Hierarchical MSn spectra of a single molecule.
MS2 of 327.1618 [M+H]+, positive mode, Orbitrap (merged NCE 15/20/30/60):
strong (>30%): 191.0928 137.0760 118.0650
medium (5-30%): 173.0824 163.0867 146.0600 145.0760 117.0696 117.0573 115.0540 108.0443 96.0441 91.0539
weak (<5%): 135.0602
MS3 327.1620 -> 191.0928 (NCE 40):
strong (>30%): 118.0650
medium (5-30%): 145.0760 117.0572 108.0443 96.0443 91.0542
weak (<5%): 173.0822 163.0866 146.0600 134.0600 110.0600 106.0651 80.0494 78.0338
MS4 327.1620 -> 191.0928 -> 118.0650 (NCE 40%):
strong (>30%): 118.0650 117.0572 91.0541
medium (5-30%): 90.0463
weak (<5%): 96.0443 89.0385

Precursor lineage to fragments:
C18H20FN4O+ -(C9H9F)-> C9H11N4O+
Q: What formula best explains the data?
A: C18H19FN4O
Q: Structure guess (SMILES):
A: n1(C(C)c2ccc(F)cc2C)cc(CC(O)c2ccccn2)nn1
